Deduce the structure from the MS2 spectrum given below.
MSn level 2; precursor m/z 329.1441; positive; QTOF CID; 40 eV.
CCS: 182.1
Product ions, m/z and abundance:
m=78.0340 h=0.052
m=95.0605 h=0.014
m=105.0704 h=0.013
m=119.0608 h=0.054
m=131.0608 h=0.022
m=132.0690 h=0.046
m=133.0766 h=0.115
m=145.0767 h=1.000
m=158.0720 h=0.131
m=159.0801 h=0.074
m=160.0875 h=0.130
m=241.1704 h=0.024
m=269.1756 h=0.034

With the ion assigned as [M+H]+, the free molecule has mass 329.1441 - 1.0073 = 328.1368.
formula_candidates=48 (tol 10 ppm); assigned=C17H20N4OS; error=+3.2 ppm; rdbe=10
Here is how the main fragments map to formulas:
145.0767 C9H9N2+, loss of C8H12N2OS
133.0766 C8H9N2+, loss of C9H12N2OS
132.0690 C8H8N2+, loss of C9H13N2OS
119.0608 C7H7N2+, loss of C10H14N2OS
Possible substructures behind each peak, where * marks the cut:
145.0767 *Cc1c(C)nc2ccccn12
133.0766 *c1c(C)nc2ccccn12
132.0690 *c1c(C)nc2ccccn12
119.0608 *c1nc2ccccn2c1*
The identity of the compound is Cc1nc2ccccn2c1CSc1nnc(C2CCCCC2)o1, formula C17H20N4OS.
